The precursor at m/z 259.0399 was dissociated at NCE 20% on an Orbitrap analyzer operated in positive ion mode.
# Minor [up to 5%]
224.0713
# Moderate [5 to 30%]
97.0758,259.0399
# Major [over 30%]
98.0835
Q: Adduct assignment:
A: [M+H]+
Q: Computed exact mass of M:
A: 258.0327
Q: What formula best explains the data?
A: C11H12Cl2N2O
Q: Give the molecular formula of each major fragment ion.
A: 98.0835 C5H10N2+, 97.0758 C5H9N2+
Q: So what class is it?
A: Benzenoids > Benzene and substituted derivatives > Halobenzenes
Q: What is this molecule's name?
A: Lofexidine
Q: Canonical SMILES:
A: c1cc(Cl)c(OC(C)C2=NCCN2)c(Cl)c1
